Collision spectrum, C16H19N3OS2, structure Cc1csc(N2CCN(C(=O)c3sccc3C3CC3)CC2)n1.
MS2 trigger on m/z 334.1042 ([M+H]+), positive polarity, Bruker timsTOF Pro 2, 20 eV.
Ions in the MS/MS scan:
# ++, 5–30 %
153.017 153.037 [C8H9OS+]
# +++, > 30 %
123.027 [C7H7S+] 151.022 [C8H7OS+] 334.105 [C16H20N3OS2+]
CCS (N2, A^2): 175.1
